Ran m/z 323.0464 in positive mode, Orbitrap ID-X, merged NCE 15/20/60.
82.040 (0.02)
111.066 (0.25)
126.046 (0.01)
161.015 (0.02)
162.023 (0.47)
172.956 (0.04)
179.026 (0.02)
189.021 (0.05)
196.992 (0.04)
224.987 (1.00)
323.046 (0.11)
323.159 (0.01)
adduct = [M+H]+
candidate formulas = C14H12Cl2N4O (+1.0 ppm), C10H17Cl2FO6 (+1.6 ppm), C8H13ClF2N2O7 (+3.7 ppm), C13H14F3O2PS (-4.0 ppm), C18H8F2N2S (+4.7 ppm); 52 CHNOPSFCl formulas within 5 ppm
formula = C14H12Cl2N4O
fragments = 224.987 C11H7Cl2O+; 196.992 C10H7Cl2+; 162.023 C10H7Cl+; 111.066 C4H7N4+
groups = benzene ring, furan, aryl chloride
smiles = Cc1nc(NCc2ccc(-c3cc(Cl)cc(Cl)c3)o2)n[nH]1
